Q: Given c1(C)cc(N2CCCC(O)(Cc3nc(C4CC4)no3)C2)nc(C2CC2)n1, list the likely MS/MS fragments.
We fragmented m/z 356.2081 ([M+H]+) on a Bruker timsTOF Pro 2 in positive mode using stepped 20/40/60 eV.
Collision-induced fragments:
(96.081 2) "C6H10N+"; (124.076 7); (133.077 4) "C8H9N2+"; (135.092 2) "C8H11N2+"; (162.103 12) "C9H12N3+"; (176.119 11) "C10H14N3+"; (204.113 2) "C11H14N3O+"; (228.150 3) "C14H18N3+"; (230.165 2) "C14H20N3+"; (232.145 100) "C13H18N3O+"; (256.144 3); (356.209 90) "C19H26N5O2+"
